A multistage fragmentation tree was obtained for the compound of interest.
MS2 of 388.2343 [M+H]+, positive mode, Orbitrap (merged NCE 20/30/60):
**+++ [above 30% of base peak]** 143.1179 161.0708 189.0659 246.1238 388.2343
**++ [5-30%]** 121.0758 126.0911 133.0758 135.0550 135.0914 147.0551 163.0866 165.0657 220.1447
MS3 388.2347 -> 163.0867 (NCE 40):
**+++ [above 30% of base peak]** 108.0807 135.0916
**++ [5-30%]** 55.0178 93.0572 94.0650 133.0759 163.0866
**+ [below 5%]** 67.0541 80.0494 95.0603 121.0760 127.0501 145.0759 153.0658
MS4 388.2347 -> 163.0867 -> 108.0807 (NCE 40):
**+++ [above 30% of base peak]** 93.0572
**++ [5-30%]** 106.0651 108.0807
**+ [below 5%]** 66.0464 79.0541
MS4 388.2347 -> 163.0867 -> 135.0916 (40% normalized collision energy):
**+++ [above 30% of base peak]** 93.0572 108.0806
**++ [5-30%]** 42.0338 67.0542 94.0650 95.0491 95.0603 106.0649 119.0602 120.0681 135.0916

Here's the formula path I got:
C20H30N5O3+ -(C11H19N3O2)-> C9H11N2O+ -(C2HNO)-> C7H10N+
C20H30N5O3+ -(C11H19N3O2)-> C9H11N2O+ -(CO)-> C8H11N2+
Question: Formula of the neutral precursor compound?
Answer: C20H29N5O3
Question: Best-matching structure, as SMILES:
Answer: Cn1cncc1C1C(C(=O)N2CCCC(CC(N)=O)C2)CCC(=O)N1C1CC1
